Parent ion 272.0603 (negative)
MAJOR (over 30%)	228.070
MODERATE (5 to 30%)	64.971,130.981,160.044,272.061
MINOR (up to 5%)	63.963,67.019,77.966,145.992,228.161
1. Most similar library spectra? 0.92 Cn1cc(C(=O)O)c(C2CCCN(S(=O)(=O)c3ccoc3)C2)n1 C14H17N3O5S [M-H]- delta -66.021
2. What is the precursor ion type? [M-H]-
3. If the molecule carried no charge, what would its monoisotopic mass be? 273.0671
4. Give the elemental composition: C11H15NO5S
5. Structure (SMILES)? CC1CC(C(=O)O)CN(S(=O)(=O)c2ccoc2)C1
6. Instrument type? Bruker timsTOF Pro 2
7. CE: stepped 20/40/60 eV
8. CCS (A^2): 156.9
